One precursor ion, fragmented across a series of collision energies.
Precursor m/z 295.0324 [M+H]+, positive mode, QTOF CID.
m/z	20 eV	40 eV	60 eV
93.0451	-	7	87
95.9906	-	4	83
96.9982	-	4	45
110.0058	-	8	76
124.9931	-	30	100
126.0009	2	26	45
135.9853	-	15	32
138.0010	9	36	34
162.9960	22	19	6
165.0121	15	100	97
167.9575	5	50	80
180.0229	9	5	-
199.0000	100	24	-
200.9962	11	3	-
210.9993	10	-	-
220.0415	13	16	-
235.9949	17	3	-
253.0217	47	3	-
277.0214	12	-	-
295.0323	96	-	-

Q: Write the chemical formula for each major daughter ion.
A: 277.0214 C11H9N4OS2+; 253.0217 C9H9N4OS2+; 210.9993 C8H7N2OS2+; 199.0000 C7H7N2OS2+; 167.9575 C6H2NOS2+; 165.0121 C7H5N2OS+; 162.9960 C7H3N2OS+; 135.9853 C6H2NOS+
Q: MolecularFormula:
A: C11H10N4O2S2
Q: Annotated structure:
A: Cc1nc(CSc2nc3sccc3c(=O)n2C)no1
